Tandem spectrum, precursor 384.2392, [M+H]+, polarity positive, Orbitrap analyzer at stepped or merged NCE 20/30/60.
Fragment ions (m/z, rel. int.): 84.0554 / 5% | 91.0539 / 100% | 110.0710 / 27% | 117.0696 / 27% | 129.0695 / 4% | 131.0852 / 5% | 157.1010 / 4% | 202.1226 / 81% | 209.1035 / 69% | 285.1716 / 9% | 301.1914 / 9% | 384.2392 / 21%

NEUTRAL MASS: 383.2321
PRECURSOR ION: C21H30N5O2+
FRAGMENTS: 301.1914 C18H25N2O2+, 209.1035 C9H13N4O2+, 202.1226 C13H16NO+, 131.0852 C10H11+, 117.0696 C9H9+, 110.0710 C5H8N3+, 91.0539 C7H7+, 84.0554 C3H6N3+
DIAGNOSTIC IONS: 91.0539 = benzyl/tropylium
FORMULA: C21H29N5O2
RDBE: 10
GROUPS: methoxy; urea; benzene ring; piperidine; pyrrolidine
SMILES: COC1CC(c2nncn2C)N(C(=O)N2CCC(Cc3ccccc3)CC2)C1
NAME: 4-benzyl-1-[(2S,4R)-4-methoxy-2-(4-methyl-4H-1,2,4-triazol-3-yl)pyrrolidine-1-carbonyl]piperidine
